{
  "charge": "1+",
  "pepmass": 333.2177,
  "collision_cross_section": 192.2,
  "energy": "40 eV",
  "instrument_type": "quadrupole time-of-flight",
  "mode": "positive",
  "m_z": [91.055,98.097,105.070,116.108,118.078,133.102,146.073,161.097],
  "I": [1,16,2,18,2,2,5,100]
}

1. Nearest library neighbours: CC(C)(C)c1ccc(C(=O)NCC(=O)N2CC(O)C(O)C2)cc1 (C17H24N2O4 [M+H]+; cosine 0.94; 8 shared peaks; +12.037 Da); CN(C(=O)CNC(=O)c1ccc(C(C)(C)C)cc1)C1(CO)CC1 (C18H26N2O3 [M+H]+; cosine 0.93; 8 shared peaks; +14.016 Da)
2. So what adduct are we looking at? [M+H]+
3. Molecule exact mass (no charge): 332.2100
4. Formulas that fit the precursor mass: C19H28N2O3 (+1.3 ppm), C16H29FN2O4 (-2.1 ppm), C18H33ClO3 (-4.2 ppm), C19H31ClF2 (+6.6 ppm), C16H32N2O3S (-8.9 ppm); 18 CHNOPSFCl formulas within 10 ppm
5. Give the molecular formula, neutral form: C19H28N2O3
6. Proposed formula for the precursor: C19H29N2O3+
7. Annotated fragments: 161.097 C11H13O+; 146.073 C10H10O+; 116.108 C6H14NO+; 98.097 C6H12N+
8. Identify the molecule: 4-tert-butyl-N-[2-(3-hydroxy-2-methylpiperidin-1-yl)-2-oxoethyl]benzamide
9. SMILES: CC1C(O)CCCN1C(=O)CNC(=O)c1ccc(C(C)(C)C)cc1
